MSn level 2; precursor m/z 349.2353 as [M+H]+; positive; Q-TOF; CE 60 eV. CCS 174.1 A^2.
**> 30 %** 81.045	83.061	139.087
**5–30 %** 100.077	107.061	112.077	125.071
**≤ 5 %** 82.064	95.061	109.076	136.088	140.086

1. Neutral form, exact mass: 348.2274
2. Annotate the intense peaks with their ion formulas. 139.087 C7H11N2O+; 112.077 C6H10NO+; 100.077 C5H10NO+; 83.061 C4H7N2+; 81.045 C4H5N2+
3. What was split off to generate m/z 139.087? C10H18N4O
4. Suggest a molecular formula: C17H28N6O2
5. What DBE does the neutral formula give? 7
6. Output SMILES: COCCn1cc(CNCC2OCCN(C)C2c2cncn2C)cn1
